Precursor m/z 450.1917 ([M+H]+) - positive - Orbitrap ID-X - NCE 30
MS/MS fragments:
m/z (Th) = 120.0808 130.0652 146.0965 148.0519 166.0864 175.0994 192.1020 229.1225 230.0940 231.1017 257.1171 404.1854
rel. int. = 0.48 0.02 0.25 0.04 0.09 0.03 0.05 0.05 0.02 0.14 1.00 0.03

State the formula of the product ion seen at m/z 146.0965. C10H12N+. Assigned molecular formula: C26H27NO6. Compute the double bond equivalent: 14. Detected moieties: carboxylic acid, amide, benzene ring. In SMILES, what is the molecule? Cc1c(OC(C)C(=O)NC(Cc2ccccc2)C(=O)O)ccc2c3c(c(=O)oc12)CCCC3.
